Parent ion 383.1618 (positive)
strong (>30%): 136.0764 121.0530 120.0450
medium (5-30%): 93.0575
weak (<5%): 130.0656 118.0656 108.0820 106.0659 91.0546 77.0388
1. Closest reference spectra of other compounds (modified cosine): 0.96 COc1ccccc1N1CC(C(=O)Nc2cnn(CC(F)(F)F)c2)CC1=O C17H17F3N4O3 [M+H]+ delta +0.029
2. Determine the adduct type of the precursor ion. [M+H]+
3. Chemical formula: C21H22N2O5
4. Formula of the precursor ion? C21H23N2O5+
5. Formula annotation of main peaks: 136.0764 C8H10NO+, 121.0530 C7H7NO+, 120.0450 C7H6NO+, 108.0820 C7H10N+, 93.0575 C6H7N+
6. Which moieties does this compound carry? amide, lactam, phenol, methoxy, benzene ring
7. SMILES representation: COc1ccccc1N1CC(C(=O)N2CCOc3cc(O)ccc3C2)CC1=O
8. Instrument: Bruker timsTOF Pro 2
9. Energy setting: 60 eV
10. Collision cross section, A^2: 186.9
